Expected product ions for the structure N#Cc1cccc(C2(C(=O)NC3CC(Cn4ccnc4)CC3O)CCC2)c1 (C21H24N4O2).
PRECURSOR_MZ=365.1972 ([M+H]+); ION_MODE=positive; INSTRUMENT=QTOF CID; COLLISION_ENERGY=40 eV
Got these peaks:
69.046 13 C3H5N2+
79.055 8 C6H7+
96.082 11 C6H10N+
97.066 12 C6H9O+
116.051 3 C8H6N+
128.050 16 C9H6N+
129.070 28 C10H9+
142.066 15 C10H8N+
156.081 100 C11H10N+
173.072 6 C10H9N2O+
201.103 8 C12H13N2O+
251.119 4 C16H15N2O+
269.129 4 C16H17N2O2+
297.161 3 C18H21N2O2+
337.167 13 C19H21N4O2+
365.199 9 C21H25N4O2+
Collision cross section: 186.2
